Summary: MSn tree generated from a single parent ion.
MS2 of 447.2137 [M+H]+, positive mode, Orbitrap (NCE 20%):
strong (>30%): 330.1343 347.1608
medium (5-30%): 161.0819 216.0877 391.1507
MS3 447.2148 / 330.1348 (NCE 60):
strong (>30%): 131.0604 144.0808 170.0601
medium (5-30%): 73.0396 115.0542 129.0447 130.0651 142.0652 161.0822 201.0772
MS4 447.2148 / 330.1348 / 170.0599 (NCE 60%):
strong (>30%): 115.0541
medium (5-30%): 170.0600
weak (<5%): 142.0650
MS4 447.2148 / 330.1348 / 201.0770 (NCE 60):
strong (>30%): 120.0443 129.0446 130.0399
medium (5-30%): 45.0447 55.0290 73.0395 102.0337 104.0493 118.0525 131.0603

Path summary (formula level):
C24H27N6O3+, minus C5H11NO2 gives C19H16N5O+, minus C8H8N4 gives C11H8NO+
C24H27N6O3+, minus C5H11NO2 gives C19H16N5O+, minus C9H7N gives C10H9N4O+
formula: C24H26N6O3
smiles: CC(C)(C)OC(=O)NC(Cc1c[nH]c2ccccc12)C(=O)NNc1ncnc2ccccc12
